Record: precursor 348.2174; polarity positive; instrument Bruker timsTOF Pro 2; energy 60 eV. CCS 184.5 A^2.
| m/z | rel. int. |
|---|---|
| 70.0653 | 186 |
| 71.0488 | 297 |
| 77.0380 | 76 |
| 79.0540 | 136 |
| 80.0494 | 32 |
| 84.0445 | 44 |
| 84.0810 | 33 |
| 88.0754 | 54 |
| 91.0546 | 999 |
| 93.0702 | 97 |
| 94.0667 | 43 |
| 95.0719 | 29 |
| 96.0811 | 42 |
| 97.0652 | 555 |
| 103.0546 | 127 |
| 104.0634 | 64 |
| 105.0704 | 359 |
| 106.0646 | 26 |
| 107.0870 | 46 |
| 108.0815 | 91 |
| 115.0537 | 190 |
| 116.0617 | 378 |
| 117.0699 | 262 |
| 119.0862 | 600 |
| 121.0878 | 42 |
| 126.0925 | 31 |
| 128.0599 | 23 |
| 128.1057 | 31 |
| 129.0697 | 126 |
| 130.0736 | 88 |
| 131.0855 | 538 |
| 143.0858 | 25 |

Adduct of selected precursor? [M+H]+
Neutral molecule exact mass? 347.2097
What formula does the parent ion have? C20H30NO4+
What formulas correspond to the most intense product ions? 131.0855 C10H11+, 119.0862 C9H11+, 116.0617 C9H8+, 97.0652 C6H9O+, 91.0546 C7H7+
Peak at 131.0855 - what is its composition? C10H11+
Seeing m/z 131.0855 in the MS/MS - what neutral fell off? C10H19NO4
Elemental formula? C20H29NO4
What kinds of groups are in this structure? amide, alcohol, benzene ring, morpholine
SMILES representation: Cc1ccc(C(C)C(O)C(=O)N2CC(C)OC3(CCOC3C)C2)cc1
